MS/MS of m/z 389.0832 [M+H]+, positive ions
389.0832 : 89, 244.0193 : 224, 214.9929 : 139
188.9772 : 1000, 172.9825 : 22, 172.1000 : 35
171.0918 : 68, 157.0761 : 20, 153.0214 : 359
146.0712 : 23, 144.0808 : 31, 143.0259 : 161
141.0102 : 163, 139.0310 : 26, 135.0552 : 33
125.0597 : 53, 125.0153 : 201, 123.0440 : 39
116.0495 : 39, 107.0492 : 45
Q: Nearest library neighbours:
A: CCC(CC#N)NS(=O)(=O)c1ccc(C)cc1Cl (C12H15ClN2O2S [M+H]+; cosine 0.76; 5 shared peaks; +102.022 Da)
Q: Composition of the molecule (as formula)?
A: C18H17ClN4O2S
Q: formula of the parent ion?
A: C18H18ClN4O2S+
Q: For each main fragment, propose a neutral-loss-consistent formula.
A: 244.0193 C10H11ClNO2S+, 214.9929 C9H8ClO2S+, 188.9772 C7H6ClO2S+, 171.0918 C11H11N2+, 125.0153 C7H6Cl+
Q: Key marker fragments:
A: 125.0153 = chlorobenzyl
Q: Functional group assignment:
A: sulfonamide, benzene ring, aryl chloride
Q: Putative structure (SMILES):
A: Cc1ccc(Cl)cc1S(=O)(=O)N1CC(n2cc(-c3ccccc3)nn2)C1
Q: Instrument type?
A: Orbitrap ID-X
Q: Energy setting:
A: 30% (normalized)
